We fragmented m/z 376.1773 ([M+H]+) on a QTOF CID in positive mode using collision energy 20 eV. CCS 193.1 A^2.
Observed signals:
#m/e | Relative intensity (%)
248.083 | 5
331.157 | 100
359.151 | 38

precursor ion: C21H22N5O2+
fragments: 359.151 C21H19N4O2+; 331.157 C20H19N4O+; 248.083 C15H10N3O+
neutral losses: H3N (ammonia) to 359.151; CH3NO (formamide (or NH3 + CO)) to 331.157
formula: C21H21N5O2
rdbe: 14
smiles: NC(=O)C1CCCCN1C(=O)c1nc(-c2ccccc2)n(-c2ccccc2)n1
